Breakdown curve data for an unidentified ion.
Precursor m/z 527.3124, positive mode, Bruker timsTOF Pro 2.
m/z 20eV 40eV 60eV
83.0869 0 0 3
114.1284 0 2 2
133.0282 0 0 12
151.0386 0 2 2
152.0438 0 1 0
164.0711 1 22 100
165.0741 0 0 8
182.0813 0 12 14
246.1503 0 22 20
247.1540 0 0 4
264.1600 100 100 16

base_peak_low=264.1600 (C15H22NO3+); base_peak_high=164.0711 (C9H10NO2+)
ADDUCT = [2M+H]+
FORMULA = C15H21NO3
SMILES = CN(C(=O)c1ccc(O)c(CO)c1)C1CCCCC1
